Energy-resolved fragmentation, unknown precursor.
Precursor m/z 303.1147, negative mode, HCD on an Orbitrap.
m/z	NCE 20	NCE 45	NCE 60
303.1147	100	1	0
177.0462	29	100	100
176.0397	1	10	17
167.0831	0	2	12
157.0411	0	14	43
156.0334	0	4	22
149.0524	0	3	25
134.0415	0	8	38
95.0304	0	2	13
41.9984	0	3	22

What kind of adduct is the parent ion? [M-H]-
Elemental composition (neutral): C16H17FN2O3
2D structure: CC1CC(C(=O)Nc2nc(-c3ccccc3F)co2)CCO1
